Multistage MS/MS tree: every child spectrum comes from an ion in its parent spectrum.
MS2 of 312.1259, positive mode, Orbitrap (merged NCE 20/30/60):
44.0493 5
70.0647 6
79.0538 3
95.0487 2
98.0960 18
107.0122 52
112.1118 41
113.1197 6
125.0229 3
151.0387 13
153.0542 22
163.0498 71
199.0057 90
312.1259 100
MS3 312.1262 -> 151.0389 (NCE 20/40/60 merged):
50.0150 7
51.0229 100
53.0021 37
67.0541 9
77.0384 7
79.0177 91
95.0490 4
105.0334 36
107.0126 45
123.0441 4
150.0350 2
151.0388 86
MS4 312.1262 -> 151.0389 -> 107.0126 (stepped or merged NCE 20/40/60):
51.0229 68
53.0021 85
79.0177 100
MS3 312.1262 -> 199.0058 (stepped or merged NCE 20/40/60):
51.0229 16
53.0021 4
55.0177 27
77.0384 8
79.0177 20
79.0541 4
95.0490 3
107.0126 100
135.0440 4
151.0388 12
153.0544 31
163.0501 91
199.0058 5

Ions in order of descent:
C15H22NO4S+ -(C7H15N)-> C8H7O4S+
Q: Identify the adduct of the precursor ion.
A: [M+H]+
Q: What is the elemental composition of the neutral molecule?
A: C15H21NO4S
Q: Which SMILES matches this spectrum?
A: S(=O)(=O)(c1ccc2c(c1)OCCO2)N1CC(C)CC(C)C1
